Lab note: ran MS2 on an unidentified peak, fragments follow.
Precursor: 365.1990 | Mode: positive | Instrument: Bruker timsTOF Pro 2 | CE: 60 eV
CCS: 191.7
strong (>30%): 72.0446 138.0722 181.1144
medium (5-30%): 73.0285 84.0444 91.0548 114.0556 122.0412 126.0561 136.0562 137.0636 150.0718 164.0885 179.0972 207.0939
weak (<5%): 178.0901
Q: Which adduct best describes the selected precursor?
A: [M+H]+
Q: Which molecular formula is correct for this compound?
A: C18H25FN4O3
Q: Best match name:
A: 3-acetamido-N-{3-[4-(4-fluorophenyl)piperazin-1-yl]-3-oxopropyl}propanamide
Q: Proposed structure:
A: C1CN(C(=O)CCNC(=O)CCNC(C)=O)CCN1c1ccc(F)cc1
